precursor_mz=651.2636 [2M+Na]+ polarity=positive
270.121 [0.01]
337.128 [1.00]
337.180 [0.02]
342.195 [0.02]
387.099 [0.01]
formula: C16H18N4O3
name: (2S,4S)-4-methoxy-1-(4-phenoxypyrimidin-2-yl)pyrrolidine-2-carboxamide
smiles: COC1CC(C(N)=O)N(c2nccc(Oc3ccccc3)n2)C1
instrument: Bruker timsTOF Pro 2
collision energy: 40 eV
ccs: 241.8
